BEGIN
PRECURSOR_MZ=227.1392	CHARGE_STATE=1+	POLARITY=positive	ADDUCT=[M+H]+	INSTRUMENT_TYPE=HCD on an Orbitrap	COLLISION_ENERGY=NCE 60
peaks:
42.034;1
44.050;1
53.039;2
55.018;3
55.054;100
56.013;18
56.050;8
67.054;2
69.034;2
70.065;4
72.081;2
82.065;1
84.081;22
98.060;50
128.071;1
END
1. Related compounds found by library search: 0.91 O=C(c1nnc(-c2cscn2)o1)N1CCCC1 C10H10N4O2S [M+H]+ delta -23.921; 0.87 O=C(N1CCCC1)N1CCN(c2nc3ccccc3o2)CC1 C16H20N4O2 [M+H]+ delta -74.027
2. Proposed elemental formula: C11H18N2O3
3. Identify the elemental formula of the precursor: C11H19N2O3+
4. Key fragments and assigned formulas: 98.060 C5H8NO+, 84.081 C5H10N+, 56.050 C3H6N+, 56.013 C2H2NO+, 55.054 C4H7+
5. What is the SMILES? O=C(O)C1CCCN(C(=O)N2CCCC2)C1
